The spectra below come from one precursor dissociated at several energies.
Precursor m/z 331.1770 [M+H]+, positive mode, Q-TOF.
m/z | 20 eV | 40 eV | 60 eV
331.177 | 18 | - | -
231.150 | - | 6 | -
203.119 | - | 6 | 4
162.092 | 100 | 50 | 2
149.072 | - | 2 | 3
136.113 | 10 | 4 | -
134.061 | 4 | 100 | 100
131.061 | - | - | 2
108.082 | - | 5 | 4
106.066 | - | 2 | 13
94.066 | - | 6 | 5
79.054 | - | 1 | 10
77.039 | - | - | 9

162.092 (C10H12NO+) dominates at low energy and 134.061 (C8H8NO+) at high energy.
Q: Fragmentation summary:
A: 162.092 C10H12NO+, 136.113 C9H14N+, 134.061 C8H8NO+, 106.066 C7H8N+
Q: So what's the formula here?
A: C17H22N4O3
Q: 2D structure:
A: Cn1ccc(C(=O)NC2COCC2Oc2cn[nH]c2)c1C1CCC1
